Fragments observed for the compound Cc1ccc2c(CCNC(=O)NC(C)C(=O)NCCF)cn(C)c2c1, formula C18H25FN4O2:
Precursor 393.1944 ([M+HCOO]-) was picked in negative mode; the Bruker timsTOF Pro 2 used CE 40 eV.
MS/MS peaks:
Abundant [30-100%]: 113.072 [C5H9N2O-]	133.078 [C5H10FN2O-]	284.141 [C16H18N3O2-]	297.172 [C17H21N4O-]
Less abundant [5-30%]: 126.067 [C5H8N3O-]	156.077 [C6H10N3O2-]	213.103 [C13H13N2O-]	327.184
CCS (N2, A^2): 195.6
